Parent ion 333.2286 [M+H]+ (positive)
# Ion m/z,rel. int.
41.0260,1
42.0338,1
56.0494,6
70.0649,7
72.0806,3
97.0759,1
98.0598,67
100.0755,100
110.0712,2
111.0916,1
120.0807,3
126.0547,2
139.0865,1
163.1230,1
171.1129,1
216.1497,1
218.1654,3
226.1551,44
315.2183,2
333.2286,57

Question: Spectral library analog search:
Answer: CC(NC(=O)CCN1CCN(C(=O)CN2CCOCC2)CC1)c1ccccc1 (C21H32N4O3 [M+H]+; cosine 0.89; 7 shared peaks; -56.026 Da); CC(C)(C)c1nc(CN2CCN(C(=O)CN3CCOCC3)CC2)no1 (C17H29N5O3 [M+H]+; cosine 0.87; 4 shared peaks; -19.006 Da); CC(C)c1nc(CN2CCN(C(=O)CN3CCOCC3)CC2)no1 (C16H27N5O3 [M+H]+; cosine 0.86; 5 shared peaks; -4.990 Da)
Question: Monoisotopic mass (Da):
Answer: 332.2212
Question: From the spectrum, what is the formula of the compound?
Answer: C18H28N4O2
Question: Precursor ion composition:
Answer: C18H29N4O2+
Question: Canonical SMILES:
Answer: Cc1cccc(CCN2CCN(C(=O)CN3CCOCC3)CC2)n1
Question: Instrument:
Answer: Orbitrap ID-X, MSn scans merged into one pseudo-MS2
Question: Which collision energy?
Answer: merged NCE 20/30/40/60
